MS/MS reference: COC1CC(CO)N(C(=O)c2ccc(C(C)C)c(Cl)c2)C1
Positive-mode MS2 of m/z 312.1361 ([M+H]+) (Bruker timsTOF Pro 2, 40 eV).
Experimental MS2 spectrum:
**intense (over 30%)** 181.042 [C10H10ClO+]
**moderate (5 to 30%)** 125.016 [C7H6Cl+]	153.047 [C9H10Cl+]	117.070 [C9H9+]
**faint (up to 5%)** 115.055 [C9H7+]	166.019 [C9H7ClO+]	82.066 [C5H8N+]	114.092 [C6H12NO+]
CCS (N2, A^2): 176.7
